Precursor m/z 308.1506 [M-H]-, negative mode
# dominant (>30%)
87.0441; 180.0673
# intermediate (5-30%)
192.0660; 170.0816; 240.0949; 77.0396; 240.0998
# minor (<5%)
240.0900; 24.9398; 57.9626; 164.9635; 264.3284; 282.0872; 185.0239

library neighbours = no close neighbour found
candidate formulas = C16H23NO5 (+0.8 ppm), C17H19N5O (-3.5 ppm), C9H21ClFN9 (-4.4 ppm), C14H28FNOS2 (-5.7 ppm), C14H22F3NO3 (+8.7 ppm); 20 CHNOPSFCl formulas within 10 ppm
formula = C16H23NO5
fragments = 180.0673 C9H10NO3-; 170.0816 C8H12NO3-; 87.0441 C4H7O2-; 77.0396 C6H5-
smiles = COc1cccc(C(=O)NC(C)(C)C(C)(C)C(=O)O)c1OC
instrument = Bruker timsTOF Pro 2
collision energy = 40 eV
ccs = 176.2
